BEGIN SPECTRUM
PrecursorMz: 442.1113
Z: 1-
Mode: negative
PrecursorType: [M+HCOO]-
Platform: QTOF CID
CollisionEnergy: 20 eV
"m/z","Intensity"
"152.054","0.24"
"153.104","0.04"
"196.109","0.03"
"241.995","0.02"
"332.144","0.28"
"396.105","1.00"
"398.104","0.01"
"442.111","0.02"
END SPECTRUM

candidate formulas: C17H23N3O4S2 (+0.2 ppm), C12H26F2NO7PS (-1.2 ppm), C19H25Cl2N3S (-3.8 ppm), C11H18F6N5O2P (+7.2 ppm), C18H19F3N3O2P (-9.1 ppm); 159 CHNOPSFCl formulas within 10 ppm
formula: C17H23N3O4S2
fragments: 396.105 C17H22N3O4S2-, 332.144 C17H22N3O2S-, 196.109 C9H14N3O2-, 153.104 C8H13N2O-, 152.054 C8H10NS-
smiles: N1(C(=O)NC2CC(C)S(=O)(=O)c3sccc32)CC(NC(=O)C2CCC2)C1
